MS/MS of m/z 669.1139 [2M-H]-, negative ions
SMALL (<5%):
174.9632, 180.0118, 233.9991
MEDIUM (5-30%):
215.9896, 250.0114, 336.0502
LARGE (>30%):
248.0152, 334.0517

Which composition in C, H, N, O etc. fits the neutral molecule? C13H18ClNO5S
Formula, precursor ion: C26H35Cl2N2O10S2-
Compound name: 3-(N-ethyl-4-chloro-2-methoxybenzenesulfonamido)-2-methylpropanoic acid
Putative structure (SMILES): CCN(CC(C)C(=O)O)S(=O)(=O)c1ccc(Cl)cc1OC
Instrument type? Bruker timsTOF Pro 2
CE: stepped 20/40/60 eV
CCS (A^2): 236.7
